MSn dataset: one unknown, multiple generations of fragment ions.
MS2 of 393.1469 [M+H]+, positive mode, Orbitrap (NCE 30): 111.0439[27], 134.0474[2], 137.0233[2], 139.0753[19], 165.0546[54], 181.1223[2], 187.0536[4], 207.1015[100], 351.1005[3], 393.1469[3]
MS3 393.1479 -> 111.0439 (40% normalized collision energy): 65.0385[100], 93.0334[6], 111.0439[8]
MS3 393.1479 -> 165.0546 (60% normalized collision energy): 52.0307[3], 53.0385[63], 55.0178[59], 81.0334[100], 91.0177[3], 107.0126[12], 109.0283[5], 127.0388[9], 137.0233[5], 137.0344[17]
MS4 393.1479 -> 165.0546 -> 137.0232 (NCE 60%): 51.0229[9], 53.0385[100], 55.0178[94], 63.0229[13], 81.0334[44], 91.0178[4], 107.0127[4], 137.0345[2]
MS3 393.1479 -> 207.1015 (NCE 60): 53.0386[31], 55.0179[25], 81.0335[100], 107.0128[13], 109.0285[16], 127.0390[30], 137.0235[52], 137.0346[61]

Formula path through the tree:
C19H25N2O5S+ -(C10H16N2O2S)-> C9H9O3+ -(C2H4)-> C7H5O3+
C19H25N2O5S+ -(C7H10N2O2S)-> C12H15O3+
{"formula": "C19H24N2O5S", "smiles": "CCCOc1ccc(C(=O)Nc2cccc(NS(C)(=O)=O)c2)cc1OCC"}
